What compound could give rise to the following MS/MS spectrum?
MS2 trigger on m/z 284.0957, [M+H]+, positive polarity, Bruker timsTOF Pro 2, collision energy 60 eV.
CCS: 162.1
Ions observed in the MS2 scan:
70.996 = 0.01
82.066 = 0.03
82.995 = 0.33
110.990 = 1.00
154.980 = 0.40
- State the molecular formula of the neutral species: C13H17NO4S
- What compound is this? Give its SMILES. CCOCC1CCN(C(=O)c2ccc(C(=O)O)s2)C1
- Which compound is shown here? 5-[3-(ethoxymethyl)pyrrolidine-1-carbonyl]thiophene-2-carboxylic acid
